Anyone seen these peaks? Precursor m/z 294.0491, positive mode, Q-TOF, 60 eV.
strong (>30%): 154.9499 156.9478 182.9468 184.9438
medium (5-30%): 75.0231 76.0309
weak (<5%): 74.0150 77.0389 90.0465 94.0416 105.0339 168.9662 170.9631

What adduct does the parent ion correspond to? [M+H-NH3]+
Neutral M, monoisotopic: 310.0681
Precursor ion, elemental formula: C14H17BrNO+
Which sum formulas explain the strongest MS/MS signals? 182.9468 C7H4BrO+; 154.9499 C6H4Br+; 76.0309 C6H4+; 75.0231 C6H3+
What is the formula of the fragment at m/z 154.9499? C6H4Br+
The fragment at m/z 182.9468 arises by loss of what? C7H13N
What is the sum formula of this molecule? C14H19BrN2O
Unsaturation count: 6
Key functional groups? amide, primary amine, benzene ring, piperidine, aryl bromide
What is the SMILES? CC1CCCN(C(=O)c2ccccc2Br)C1CN
